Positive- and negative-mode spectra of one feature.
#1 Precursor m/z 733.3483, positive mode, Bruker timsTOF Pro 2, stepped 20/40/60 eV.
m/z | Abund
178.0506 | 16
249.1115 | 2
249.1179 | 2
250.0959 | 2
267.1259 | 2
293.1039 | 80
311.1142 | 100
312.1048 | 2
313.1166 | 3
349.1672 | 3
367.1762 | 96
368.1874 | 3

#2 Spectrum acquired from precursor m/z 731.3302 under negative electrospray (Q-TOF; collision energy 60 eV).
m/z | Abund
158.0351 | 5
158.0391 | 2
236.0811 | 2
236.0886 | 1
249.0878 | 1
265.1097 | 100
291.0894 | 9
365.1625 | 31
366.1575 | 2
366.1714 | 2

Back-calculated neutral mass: 366.1705 from 733.3483 as [2M+H]+; 366.1687 from 731.3302 as [2M-H]-.
What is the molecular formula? C20H22N4O3. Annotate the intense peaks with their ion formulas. from the [2M-H]- precursor, 365.1625 C20H21N4O3-; 291.0894 C16H11N4O2-; 265.1097 C15H13N4O-; 158.0351 C8H4N3O-. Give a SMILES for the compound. CC(C)(C)OC(=O)NCc1ccc(C(=O)Nc2cccc3cn[nH]c23)cc1.
